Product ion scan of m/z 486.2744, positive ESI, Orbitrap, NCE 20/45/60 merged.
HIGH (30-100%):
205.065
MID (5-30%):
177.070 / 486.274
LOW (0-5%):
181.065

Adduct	[M+H]+
Neutral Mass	485.2678
Candidate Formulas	C16H37F5N7O2P (+1.0 ppm), C30H35N3O3 (-1.5 ppm), C23H40F4NO3P (-2.2 ppm), C24H41Cl2N5O (-3.5 ppm), C28H34F3N3O (+3.6 ppm); 63 CHNOPSFCl formulas within 5 ppm
Formula	C30H35N3O3
Precursor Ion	C30H36N3O3+
Fragments	205.065 C15H9O+; 177.070 C14H9+
Smiles	O=C(c1c2ccccc2cc2ccccc12)N1CCC(N2CCCC(C(=O)N3CCOCC3)C2)CC1
